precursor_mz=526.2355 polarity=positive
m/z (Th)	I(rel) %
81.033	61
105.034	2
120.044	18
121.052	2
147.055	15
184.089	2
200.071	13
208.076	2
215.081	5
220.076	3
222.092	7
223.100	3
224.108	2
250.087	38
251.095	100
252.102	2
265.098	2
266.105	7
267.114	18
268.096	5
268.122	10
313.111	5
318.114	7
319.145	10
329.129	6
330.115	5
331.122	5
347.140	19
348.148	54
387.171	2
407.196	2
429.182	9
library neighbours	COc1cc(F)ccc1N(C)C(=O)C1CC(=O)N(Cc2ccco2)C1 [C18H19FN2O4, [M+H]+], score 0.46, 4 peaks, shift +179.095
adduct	[M+H]+
formula	C31H31N3O5
class	Benzodiazines
smiles	COc1ccc(C2Nc3ccccc3C(=O)N2Cc2ccco2)cc1COc1c(C)cc(NC(C)=O)cc1C
instrument	Orbitrap ID-X
collision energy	NCE 30
